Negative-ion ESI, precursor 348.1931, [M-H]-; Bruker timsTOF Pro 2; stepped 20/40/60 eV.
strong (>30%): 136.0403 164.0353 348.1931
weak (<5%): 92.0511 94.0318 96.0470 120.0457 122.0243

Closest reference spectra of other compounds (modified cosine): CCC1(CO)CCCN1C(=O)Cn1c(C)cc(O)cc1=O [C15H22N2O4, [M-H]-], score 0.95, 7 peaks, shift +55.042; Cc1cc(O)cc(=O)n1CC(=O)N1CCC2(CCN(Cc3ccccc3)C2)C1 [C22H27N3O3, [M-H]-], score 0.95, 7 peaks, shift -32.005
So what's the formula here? C18H27N3O4
Which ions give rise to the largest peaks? 164.0353 C8H6NO3-; 136.0403 C7H6NO2-; 120.0457 C7H6NO-
Structural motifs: amide; tertiary amine; pyridine; piperidine; morpholine
Structure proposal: c1(O)cc(C)n(CC(=O)N2CCCC(CN3CCOCC3)C2)c(=O)c1
